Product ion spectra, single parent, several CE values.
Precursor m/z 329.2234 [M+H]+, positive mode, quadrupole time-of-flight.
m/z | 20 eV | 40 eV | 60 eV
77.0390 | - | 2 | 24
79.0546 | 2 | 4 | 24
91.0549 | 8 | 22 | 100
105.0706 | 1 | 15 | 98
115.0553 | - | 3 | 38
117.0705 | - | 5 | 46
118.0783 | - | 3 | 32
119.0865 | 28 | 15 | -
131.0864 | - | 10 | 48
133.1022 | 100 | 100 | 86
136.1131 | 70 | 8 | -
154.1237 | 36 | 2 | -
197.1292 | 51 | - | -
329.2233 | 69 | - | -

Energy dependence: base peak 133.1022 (C10H13+) at low CE -> 91.0549 (C7H7+) at high CE.
1. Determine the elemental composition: C20H28N2O2
2. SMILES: Cc1cccc(C(C)NC(=O)NCC23CC2COC32CCC2)c1C
